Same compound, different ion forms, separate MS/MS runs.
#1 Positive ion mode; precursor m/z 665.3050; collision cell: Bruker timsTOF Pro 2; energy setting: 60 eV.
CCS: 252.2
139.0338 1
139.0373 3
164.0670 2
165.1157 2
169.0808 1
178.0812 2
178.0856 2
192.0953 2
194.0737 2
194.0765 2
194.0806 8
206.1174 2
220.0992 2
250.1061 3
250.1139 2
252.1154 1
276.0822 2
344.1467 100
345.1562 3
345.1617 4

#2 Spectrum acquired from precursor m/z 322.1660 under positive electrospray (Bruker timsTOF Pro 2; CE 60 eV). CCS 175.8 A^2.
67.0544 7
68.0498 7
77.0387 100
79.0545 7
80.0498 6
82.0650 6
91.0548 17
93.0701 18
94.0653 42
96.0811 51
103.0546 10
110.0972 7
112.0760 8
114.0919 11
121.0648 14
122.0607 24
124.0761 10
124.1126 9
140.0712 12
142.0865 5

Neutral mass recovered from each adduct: 321.1579 from 665.3050 as [2M+Na]+; 321.1587 from 322.1660 as [M+H]+.
Q: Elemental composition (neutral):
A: C17H23NO5
Q: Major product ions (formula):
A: from the [M+H]+ precursor, 122.0607 C7H8NO+, 96.0811 C6H10N+, 94.0653 C6H8N+, 93.0701 C7H9+, 77.0387 C6H5+
Q: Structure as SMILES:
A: COCC1(C(=O)O)CCN(C(=O)C(C)Oc2ccccc2)CC1
